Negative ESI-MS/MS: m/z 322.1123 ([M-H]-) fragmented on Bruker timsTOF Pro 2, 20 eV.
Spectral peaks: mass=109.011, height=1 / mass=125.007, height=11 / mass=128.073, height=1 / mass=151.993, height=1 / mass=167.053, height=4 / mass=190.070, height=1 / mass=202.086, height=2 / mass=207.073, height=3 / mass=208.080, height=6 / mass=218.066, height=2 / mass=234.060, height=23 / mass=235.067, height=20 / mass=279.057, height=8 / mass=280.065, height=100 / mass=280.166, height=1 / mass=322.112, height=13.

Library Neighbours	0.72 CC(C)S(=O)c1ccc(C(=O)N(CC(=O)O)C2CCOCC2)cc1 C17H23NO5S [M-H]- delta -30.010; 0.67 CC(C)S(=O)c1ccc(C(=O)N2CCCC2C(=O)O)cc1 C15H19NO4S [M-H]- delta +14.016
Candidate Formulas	C16H21NO4S (+1.4 ppm), C19H18ClN3 (+2.0 ppm), C15H24Cl2FNO (-7.2 ppm); 45 CHNOPSFCl formulas within 10 ppm
Formula	C16H21NO4S
Fragments	280.065 C13H14NO4S-; 279.057 C13H13NO4S-; 235.067 C12H13NO2S-; 234.060 C12H12NO2S-; 125.007 C6H5OS-
Rdbe	7
Smiles	c1(C(=O)N2CCCCC2C(=O)O)ccc(S(=O)C(C)C)cc1
